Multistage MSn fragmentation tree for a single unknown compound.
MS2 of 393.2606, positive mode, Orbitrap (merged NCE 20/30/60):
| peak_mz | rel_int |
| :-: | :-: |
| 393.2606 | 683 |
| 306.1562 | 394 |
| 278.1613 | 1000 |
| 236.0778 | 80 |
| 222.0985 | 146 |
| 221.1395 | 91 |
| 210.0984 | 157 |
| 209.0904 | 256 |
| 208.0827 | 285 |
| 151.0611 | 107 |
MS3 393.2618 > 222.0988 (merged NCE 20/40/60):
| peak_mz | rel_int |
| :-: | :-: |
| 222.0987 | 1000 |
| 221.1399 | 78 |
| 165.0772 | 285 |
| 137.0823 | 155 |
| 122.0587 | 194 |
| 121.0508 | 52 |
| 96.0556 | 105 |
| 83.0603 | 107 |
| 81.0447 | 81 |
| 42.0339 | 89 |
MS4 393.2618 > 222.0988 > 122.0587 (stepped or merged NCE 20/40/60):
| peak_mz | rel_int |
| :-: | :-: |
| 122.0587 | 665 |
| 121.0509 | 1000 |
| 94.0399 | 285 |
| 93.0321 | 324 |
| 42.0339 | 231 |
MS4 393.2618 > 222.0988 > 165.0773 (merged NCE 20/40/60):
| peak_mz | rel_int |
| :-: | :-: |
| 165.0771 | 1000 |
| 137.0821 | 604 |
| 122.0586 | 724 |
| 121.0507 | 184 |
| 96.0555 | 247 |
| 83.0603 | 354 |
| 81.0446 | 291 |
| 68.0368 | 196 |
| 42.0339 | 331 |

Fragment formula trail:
C19H33N6O3+ -(C10H21NO)-> C9H12N5O2+ -(C2H3NO)-> C7H9N4O+
Adduct	[M+H]+
Formula	C19H32N6O3
Class	Purines and purine derivatives
Smiles	CC(C)CCNC(=O)Cn1c(NCCC(C)C)nc2c1c(=O)n(C)c(=O)n2C
